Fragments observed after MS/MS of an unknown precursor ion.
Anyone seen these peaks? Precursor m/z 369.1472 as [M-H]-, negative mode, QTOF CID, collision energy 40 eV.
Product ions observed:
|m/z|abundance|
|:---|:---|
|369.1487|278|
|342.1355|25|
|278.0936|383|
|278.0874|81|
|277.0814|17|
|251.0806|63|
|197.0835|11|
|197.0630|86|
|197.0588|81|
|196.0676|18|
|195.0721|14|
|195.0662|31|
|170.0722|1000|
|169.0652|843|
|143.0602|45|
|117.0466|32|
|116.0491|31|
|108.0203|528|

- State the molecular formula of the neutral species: C21H18N6O
- Connectivity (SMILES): O=C(Nc1cnn(Cc2ccccc2)c1)c1ccc(Nc2ncccn2)cc1
- Compound: N-(1-benzyl-1H-pyrazol-4-yl)-4-[(pyrimidin-2-yl)amino]benzamide
